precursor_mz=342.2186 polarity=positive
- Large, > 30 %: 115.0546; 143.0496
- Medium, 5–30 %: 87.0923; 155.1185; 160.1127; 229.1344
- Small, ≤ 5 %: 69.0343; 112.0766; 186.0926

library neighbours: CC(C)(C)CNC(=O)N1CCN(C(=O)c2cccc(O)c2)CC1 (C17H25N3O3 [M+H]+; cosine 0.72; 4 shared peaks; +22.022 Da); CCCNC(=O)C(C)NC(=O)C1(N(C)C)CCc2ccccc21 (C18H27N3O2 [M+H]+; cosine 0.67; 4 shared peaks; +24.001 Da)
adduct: [M+H]+
neutral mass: 341.2103
formula: C20H27N3O2
precursor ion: C20H28N3O2+
groups: amide, tertiary amine, benzene ring, piperazine
smiles: CN(C)C1(C(=O)N2CCN(C(=O)C3CC3)CC2)CCc2ccccc21
instrument: Bruker timsTOF Pro 2
collision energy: 40 eV
